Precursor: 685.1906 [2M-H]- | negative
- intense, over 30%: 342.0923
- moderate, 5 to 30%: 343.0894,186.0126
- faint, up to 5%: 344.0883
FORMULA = C16H19ClFNO4
NAME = 3-[(2-chloro-4-fluoro-5-methylphenyl)formamido]-2-(oxan-4-yl)propanoic acid
SMILES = C1(C(CNC(=O)c2cc(C)c(F)cc2Cl)C(=O)O)CCOCC1
INSTRUMENT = Bruker timsTOF Pro 2
COLLISION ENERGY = stepped 20/40/60 eV
CCS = 245.4
